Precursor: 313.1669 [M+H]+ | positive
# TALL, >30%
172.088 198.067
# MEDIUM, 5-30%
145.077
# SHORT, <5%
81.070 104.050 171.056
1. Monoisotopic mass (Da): 312.1586
2. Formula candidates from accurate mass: C17H20N4O2 (+3.2 ppm), C12H20F4N4O (+7.4 ppm), C14H30ClO3P (-8.0 ppm), C10H25FN6S2 (+9.6 ppm); 31 CHNOPSFCl formulas within 10 ppm
3. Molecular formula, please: C17H20N4O2
4. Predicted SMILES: O=C(Nc1cnc(-c2ccccc2)nc1)NC1CCCOCC1
5. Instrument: Bruker timsTOF Pro 2
6. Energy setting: 40 eV
7. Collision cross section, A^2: 183.7
